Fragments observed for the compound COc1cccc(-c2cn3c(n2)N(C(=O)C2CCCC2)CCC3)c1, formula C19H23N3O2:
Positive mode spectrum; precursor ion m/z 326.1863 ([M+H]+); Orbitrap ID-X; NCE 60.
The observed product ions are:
**Major (over 30%)** 230.129 [C13H16N3O+]
**Moderate (5 to 30%)** 69.070 [C5H9+] 202.097 [C11H12N3O+] 215.105 [C12H13N3O+]
**Minor (up to 5%)** 187.110 [C11H13N3+] 203.118 [C12H15N2O+] 228.113 [C13H14N3O+]
